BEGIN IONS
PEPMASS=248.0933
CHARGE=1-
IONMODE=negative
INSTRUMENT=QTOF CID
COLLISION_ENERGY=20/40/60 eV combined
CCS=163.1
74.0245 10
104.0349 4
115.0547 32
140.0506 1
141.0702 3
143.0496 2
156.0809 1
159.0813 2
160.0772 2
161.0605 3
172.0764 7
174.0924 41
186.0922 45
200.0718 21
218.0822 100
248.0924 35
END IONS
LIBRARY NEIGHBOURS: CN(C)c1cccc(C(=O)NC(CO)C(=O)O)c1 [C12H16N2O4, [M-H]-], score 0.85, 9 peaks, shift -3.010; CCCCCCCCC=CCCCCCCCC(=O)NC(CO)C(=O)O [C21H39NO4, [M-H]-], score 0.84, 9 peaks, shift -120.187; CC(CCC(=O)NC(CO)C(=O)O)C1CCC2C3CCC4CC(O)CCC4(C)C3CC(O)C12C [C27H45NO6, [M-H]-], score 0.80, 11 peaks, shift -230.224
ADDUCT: [M-H]-
NEUTRAL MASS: 249.1001
CANDIDATE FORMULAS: C13H15NO4 (+1.9 ppm), C10H16FNO5 (-2.7 ppm), C11H12FN5O (-8.1 ppm); 10 CHNOPSFCl formulas within 10 ppm
FORMULA: C13H15NO4
FRAGMENTS: 218.0822 C12H12NO3-, 200.0718 C12H10NO2-, 186.0922 C12H12NO-, 174.0924 C11H12NO-, 172.0764 C11H10NO-, 115.0547 C9H7-, 104.0349 C3H6NO3-, 74.0245 C2H4NO2-
SMILES: O=C(NC(CO)C(=O)O)C1Cc2ccccc2C1
NAME: (2S)-2-[(2,3-dihydro-1H-inden-2-yl)formamido]-3-hydroxypropanoic acid
